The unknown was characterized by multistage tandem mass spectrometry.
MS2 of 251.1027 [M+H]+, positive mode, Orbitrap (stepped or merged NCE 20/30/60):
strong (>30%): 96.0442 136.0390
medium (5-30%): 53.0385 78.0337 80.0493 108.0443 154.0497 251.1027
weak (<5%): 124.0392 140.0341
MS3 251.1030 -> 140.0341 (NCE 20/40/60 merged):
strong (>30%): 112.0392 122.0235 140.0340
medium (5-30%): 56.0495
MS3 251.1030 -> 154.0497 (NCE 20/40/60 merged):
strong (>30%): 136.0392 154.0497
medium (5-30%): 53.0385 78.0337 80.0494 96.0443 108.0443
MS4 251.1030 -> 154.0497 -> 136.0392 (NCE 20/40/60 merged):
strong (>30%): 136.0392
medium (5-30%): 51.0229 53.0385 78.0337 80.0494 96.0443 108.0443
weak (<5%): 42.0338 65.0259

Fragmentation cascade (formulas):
C12H15N2O4+ -(C6H9NO)-> C6H6NO3+
{"formula": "C12H14N2O4", "smiles": "COc1ncccc1C(=O)N1CCC(C(=O)O)C1"}
